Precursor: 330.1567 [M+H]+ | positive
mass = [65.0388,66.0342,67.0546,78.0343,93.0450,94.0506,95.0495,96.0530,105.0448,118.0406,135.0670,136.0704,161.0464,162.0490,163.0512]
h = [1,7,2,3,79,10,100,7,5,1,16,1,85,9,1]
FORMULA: C16H19N5O3
SMILES: COCCN(Cc1ccc(C)o1)C(=O)Nc1nnc2ccccn12
INSTRUMENT: Bruker timsTOF Pro 2
COLLISION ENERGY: 60 eV
CCS: 178.2
